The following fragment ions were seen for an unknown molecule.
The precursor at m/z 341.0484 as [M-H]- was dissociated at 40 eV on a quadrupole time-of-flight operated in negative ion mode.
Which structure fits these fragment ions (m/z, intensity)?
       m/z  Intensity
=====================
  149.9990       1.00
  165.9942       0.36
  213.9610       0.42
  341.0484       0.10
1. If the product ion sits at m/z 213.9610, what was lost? C6H11N2O
2. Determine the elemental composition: C13H15ClN4O3S
3. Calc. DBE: 8
4. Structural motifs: amide; sulfonamide; pyridine; pyrrolidine; aryl chloride
5. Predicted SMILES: CC(=O)NC1CCN(S(=O)(=O)c2c[nH]c3ncc(Cl)cc23)C1
